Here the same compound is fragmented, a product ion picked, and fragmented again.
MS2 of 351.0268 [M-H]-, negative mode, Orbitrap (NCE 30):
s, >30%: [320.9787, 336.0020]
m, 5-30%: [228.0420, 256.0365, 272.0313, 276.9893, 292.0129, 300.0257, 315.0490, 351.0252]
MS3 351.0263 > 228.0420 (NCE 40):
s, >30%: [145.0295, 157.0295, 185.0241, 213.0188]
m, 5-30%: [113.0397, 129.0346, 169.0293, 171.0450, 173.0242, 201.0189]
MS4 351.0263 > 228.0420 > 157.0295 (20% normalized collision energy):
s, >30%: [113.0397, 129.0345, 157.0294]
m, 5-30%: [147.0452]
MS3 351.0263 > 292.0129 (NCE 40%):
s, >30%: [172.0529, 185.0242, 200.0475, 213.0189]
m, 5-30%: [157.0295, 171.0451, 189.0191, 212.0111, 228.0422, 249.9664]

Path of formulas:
C16H12ClO7- -(C3H4ClO3)-> C13H8O4- -(C3H3O2)-> C10H5O2-
C16H12ClO7- -(C2H3O2)-> C14H9ClO5-
- Elemental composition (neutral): C16H13ClO7
- Compound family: Phenylpropanoids and polyketides / Isocoumarins and derivatives
- NP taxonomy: Shikimates and Phenylpropanoids; Coumarins; Isocoumarins
- Name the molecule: (1R)-2-chloro-1,7-dihydroxy-3,9-dimethoxy-1-methylbenzo[c]chromene-4,6-dione
- Best-matching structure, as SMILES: COC1=C(Cl)C(C)(O)c2c(oc(=O)c3c(O)cc(OC)cc23)C1=O
- Which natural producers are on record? Rhizopycnis vagum
